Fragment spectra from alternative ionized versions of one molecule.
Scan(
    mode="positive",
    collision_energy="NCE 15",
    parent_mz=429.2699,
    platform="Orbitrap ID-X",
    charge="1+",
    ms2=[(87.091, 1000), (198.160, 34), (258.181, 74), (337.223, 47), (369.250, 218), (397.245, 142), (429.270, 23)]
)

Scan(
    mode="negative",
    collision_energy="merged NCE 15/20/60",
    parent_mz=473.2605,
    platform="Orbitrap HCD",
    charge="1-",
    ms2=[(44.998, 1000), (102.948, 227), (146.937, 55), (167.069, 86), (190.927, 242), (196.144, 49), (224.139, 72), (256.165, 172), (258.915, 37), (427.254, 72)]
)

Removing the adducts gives 428.2626 from 429.2699 as [M+H]+, 428.2623 from 473.2605 as [M+HCOO]-.
Molecular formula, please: C20H36N4O6
Major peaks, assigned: from the [M+H]+ precursor, 397.245 C19H33N4O5+, 369.250 C18H33N4O4+, 337.223 C17H29N4O3+, 258.181 C12H24N3O3+, 87.091 C4H11N2+
Give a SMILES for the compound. CCC(C)C(NC(=O)N1CCN(C(=O)NC(C(=O)OC)C(C)CC)CC1)C(=O)OC
